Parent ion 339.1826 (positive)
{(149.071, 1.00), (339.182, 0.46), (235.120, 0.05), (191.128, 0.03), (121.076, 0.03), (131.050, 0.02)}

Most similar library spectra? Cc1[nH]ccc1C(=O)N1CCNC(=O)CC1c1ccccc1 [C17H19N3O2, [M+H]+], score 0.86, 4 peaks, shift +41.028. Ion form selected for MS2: [M+H]+. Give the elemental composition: C19H22N4O2. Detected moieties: amide, lactam, benzene ring, pyrimidine. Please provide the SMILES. Cc1nccc(CCC(=O)N2CCNC(=O)CC2c2ccccc2)n1. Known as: 1-[3-(2-methylpyrimidin-4-yl)propanoyl]-7-phenyl-1,4-diazepan-5-one. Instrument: Bruker timsTOF Pro 2. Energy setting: 20 eV. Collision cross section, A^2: 176.8.
